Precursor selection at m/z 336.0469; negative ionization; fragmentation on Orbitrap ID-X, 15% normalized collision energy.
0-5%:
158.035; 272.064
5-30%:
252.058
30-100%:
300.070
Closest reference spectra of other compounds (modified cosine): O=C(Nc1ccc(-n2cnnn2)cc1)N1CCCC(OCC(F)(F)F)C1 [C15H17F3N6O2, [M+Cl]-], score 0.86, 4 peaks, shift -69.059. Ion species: [M+Cl]-. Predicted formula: C14H9F2N5O. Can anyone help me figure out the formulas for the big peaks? 300.070 C14H8F2N5O-. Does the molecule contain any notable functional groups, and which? amide, benzene ring, aryl fluoride. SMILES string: O=C(Nc1ccc(-n2cnnn2)cc1)c1ccc(F)cc1F.
